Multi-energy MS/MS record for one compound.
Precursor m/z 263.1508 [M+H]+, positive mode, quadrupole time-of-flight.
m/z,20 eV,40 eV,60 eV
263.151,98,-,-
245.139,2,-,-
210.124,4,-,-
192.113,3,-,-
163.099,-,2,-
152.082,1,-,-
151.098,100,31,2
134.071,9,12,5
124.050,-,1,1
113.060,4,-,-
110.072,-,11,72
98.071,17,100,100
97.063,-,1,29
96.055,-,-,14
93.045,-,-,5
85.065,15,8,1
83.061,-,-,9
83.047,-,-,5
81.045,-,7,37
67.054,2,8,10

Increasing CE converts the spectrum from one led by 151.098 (C7H11N4+) to one led by 98.071 (C4H8N3+).
Question: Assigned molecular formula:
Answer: C13H18N4O2
Question: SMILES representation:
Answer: Cc1cc(NC(=O)C2CCOCC2)n(CCC#N)n1
